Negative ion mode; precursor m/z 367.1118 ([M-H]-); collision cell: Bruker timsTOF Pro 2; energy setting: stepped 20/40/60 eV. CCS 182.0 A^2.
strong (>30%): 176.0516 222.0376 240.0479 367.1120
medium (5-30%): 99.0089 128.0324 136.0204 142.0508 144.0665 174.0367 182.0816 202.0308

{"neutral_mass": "368.1184", "precursor_ion": "C17H17F2N2O5-", "formula": "C17H18F2N2O5", "groups": "carboxylic acid; amide; lactam; benzene ring; morpholine; aryl fluoride", "smiles": "O=C(O)CC1CN(C(=O)C2CC(=O)N(c3ccc(F)cc3F)C2)CCO1"}
